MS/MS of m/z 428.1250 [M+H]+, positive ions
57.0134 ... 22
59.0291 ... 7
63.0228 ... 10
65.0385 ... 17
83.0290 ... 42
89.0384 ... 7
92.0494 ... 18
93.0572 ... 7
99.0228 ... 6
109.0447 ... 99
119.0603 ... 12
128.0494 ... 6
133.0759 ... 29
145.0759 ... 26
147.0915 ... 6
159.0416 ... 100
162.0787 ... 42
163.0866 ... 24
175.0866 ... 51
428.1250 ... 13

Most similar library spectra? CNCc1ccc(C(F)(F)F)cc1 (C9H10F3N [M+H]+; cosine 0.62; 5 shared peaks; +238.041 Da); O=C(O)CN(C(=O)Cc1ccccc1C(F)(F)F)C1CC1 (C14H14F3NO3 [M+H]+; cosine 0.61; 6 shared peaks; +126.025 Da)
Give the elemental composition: C19H20F3N3O3S
Q: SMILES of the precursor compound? Cc1nn(CCNS(=O)(=O)Cc2ccc(C(F)(F)F)cc2)c(C)c1-c1ccco1
Instrument: Orbitrap ID-X, MSn scans merged into one pseudo-MS2
CE: stepped or merged NCE 20/40/45/60
